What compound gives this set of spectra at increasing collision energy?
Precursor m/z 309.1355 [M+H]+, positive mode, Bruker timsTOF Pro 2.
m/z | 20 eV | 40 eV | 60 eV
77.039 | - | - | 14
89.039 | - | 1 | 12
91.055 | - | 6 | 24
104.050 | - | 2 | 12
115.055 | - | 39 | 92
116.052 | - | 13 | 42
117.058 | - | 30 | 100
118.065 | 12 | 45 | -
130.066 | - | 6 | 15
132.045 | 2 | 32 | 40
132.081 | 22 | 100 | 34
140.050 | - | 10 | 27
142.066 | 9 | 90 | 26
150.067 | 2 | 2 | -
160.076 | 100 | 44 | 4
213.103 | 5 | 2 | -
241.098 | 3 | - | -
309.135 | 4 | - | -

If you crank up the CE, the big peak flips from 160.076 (C10H10NO+) to 117.058 (C8H7N+).
1. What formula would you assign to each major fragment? 160.076 C10H10NO+; 142.066 C10H8N+; 140.050 C10H6N+; 132.081 C9H10N+; 132.045 C8H6NO+; 130.066 C9H8N+; 118.065 C8H8N+; 117.058 C8H7N+
2. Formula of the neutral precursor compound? C17H16N4O2
3. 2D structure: CC1Cc2ccccc2N1C(=O)c1cc(Cn2cccn2)on1
